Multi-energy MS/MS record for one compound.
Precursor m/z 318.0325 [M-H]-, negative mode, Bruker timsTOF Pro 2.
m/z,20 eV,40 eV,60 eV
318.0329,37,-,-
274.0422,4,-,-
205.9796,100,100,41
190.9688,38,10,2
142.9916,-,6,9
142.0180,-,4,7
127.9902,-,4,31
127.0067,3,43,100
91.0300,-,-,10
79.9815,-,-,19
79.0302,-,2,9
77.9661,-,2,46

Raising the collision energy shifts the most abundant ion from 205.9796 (C5H5ClN3O2S-) to 127.0067 (C5H4ClN2-).
Fragments: 205.9796 C5H5ClN3O2S-, 190.9688 C5H4ClN2O2S-, 127.0067 C5H4ClN2-, 79.9815 H2NO2S-, 77.9661 NO2S-
Formula: C11H14ClN3O4S
Smiles: CC(NS(=O)(=O)c1cc(Cl)cnc1N)(C(=O)O)C1CC1
